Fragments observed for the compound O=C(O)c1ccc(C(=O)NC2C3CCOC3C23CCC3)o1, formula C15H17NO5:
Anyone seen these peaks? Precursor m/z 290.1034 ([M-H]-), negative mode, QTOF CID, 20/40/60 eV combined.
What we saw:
mass/charge: 246.1135,218.0824,176.0721,110.0247,109.0166,162.0555
I(rel): 1.00,0.13,0.07,0.06,0.05,0.04
ion: C14H16NO3-,C12H12NO3-,C10H10NO2-,C5H4NO2-,C5H3NO2-,C9H8NO2-
Collision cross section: 176.9
